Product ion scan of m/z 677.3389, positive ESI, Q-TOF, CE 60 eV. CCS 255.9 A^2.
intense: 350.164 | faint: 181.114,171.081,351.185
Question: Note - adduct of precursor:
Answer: [2M+Na]+
Question: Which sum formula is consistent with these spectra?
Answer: C19H22FN3O
Question: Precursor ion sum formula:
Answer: C38H44F2N6NaO2+
Question: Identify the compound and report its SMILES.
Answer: Cc1ccc(CNC(=O)N2CCN(c3ccc(F)cc3)CC2)cc1
